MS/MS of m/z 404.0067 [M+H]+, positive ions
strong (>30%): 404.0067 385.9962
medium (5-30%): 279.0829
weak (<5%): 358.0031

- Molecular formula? C17H14BrN3O2S
- Assign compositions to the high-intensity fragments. 385.9962 C17H13BrN3OS+, 279.0829 C16H13N3S+
- Which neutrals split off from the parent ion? H2O (water) to 385.9962
- Likely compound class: Triazoles
- Identified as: Lesinurad
- Deduced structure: O=C(O)CSc1nnc(Br)n1-c1ccc(C2CC2)c2ccccc12
- Instrument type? Orbitrap ID-X
- Collision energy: NCE 20%
